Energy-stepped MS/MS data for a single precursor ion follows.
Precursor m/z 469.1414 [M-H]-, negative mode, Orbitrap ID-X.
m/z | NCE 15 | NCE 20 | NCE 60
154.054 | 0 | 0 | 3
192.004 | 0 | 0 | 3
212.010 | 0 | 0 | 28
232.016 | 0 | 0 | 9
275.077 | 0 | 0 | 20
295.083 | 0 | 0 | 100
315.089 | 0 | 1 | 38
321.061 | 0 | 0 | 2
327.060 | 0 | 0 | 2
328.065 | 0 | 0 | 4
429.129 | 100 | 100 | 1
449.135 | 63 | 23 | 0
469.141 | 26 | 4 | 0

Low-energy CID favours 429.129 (C23H18FN6S-), whereas high-energy CID favours 295.083 (C13H13F2N4S-).
- Assigned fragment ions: 449.135 C23H19F2N6S-, 429.129 C23H18FN6S-, 315.089 C13H14F3N4S-, 295.083 C13H13F2N4S-, 275.077 C13H12FN4S-, 212.010 C8H4F2N3S-
- So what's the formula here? C23H21F3N6S
- Output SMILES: c1(NC2CCN(Cc3ccc4[nH]c(C#N)cc4c3)CC2)ncnc2sc(CC(F)(F)F)cc12
